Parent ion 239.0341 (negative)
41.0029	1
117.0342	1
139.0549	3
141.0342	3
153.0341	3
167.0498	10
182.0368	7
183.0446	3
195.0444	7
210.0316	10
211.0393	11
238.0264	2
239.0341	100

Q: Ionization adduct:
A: [M-H]-
Q: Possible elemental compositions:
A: C9H9ClN4O2 (-0.1 ppm), C9H8F4O3 (+1.7 ppm), C8H17O2PS2 (+2.6 ppm), C14H8O4 (-3.7 ppm); 13 CHNOPSFCl formulas within 5 ppm
Q: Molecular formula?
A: C14H8O4
Q: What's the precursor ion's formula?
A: C14H7O4-
Q: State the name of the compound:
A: 2,6-Dihydroxyanthraquinone
Q: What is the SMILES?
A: O=C1c2ccc(O)cc2C(=O)c2ccc(O)cc21
Q: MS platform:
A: Orbitrap ID-X
Q: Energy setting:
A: NCE 20/60 merged
